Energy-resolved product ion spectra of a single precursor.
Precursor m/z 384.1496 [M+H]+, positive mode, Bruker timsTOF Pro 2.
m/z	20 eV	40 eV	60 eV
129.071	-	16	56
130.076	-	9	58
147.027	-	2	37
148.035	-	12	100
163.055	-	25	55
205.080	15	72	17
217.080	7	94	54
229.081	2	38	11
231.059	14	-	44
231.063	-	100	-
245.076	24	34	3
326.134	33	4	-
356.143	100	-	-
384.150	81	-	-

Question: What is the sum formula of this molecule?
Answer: C19H21N5O2S
Question: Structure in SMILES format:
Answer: Cc1ccc(-c2csc(NC(=O)c3cn(CC4(C)COC4)nn3)n2)c(C)c1
